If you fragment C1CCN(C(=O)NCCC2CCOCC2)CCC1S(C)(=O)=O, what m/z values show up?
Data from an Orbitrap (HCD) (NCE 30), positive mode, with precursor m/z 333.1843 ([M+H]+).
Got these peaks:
+++ (30-100%): 178.090 [C7H16NO2S+] 222.079 142.086 [C7H12NO2+]. ++ (5-30%): 98.096 [C6H12N+] 204.069 [C8H14NO3S+] 124.076 [C7H10NO+] 114.055 81.070 [C6H9+]. + (0-5%): 333.184 [C15H29N2O4S+] 113.096 [C7H13O+].
